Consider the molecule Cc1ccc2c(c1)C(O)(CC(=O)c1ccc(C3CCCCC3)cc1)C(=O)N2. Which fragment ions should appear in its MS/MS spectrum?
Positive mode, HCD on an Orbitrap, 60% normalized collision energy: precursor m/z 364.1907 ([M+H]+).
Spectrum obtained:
187.112, 100 = C13H15O+ | 91.054, 25 = C7H7+ | 105.033, 8 = C7H5O+ | 117.070, 8 = C9H9+ | 105.070, 5 = C8H9+ | 131.085, 5 = C10H11+ | 81.070, 3 = C6H9+ | 67.054, 2 = C5H7+
